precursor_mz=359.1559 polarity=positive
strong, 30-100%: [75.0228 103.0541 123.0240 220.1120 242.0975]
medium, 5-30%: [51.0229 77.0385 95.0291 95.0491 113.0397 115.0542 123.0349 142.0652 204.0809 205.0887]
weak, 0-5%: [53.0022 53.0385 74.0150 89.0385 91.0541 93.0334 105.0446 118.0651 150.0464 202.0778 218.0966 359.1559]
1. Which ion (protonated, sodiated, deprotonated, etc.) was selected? [M+H]+
2. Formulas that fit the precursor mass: C12H24F2N4O4S (0.0 ppm), C10H18F4N8O2 (-0.7 ppm), C23H19FN2O (+1.3 ppm), C12H28Cl2N6S (+3.6 ppm), C11H23FN4O8 (-3.8 ppm); 40 CHNOPSFCl formulas within 5 ppm
3. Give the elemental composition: C23H19FN2O
4. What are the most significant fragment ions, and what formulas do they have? 220.1120 C16H14N+, 123.0240 C7H4FO+, 103.0541 C8H7+
5. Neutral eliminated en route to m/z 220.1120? C7H6FNO
6. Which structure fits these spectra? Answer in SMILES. O=C(NCC(c1ccccc1)c1c[nH]c2ccccc12)c1ccccc1F
7. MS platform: Orbitrap ID-X, MSn scans merged into one pseudo-MS2
8. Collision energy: stepped or merged NCE 15/20/40/60
